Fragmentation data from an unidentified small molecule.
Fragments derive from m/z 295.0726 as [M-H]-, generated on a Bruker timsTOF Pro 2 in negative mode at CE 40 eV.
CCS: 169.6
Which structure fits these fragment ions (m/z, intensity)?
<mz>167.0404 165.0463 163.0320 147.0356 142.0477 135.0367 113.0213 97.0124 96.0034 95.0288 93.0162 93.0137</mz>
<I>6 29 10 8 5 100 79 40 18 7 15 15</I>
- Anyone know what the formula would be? C14H14F2N2OS
- Top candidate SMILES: O=C(CNc1cc(F)ccc1F)NCCc1cccs1
- Name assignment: 2-[(2,5-difluorophenyl)amino]-N-[2-(thiophen-2-yl)ethyl]acetamide
